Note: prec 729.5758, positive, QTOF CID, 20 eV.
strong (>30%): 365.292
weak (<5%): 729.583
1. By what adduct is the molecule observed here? [2M+H]+
2. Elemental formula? C20H36N4O2
